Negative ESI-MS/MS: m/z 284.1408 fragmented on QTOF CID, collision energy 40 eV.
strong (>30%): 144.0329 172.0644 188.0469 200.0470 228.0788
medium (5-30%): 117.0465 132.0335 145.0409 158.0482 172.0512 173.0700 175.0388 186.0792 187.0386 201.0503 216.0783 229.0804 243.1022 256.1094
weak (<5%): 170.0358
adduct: [M-H]-
formula: C16H19N3O2
groups: amide, benzene ring, imidazole
smiles: C=C(C)CCNC(=O)c1ccc2[nH]c(=O)n(C3CC3)c2c1
